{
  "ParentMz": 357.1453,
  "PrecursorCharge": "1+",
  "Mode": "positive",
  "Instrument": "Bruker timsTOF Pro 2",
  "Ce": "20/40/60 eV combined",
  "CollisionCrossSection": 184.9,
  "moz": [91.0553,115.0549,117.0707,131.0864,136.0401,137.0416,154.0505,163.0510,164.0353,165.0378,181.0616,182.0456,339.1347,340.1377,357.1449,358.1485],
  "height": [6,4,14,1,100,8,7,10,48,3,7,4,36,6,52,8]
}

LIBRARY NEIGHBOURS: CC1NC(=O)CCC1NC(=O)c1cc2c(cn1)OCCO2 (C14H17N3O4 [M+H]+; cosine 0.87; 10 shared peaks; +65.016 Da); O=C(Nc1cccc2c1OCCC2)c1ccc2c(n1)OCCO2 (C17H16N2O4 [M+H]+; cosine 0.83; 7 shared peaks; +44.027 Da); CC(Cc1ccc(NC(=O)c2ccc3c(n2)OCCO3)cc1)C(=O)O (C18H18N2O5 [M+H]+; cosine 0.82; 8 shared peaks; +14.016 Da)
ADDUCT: [M+H]+
CANDIDATE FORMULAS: C22H19F3O (-2.2 ppm), C19H20N2O5 (+2.3 ppm), C10H22F5N4O2P (-5.7 ppm), C14H18F2N6O3 (-7.9 ppm); 79 CHNOPSFCl formulas within 10 ppm
FORMULA: C19H20N2O5
PRECURSOR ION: C19H21N2O5+
DIAGNOSTIC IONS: 91.0553 = benzyl/tropylium
GROUPS: carboxylic acid; amide; benzene ring; pyridine
SMILES: O=C(O)CCC(Cc1ccccc1)NC(=O)c1cc2c(cn1)OCCO2
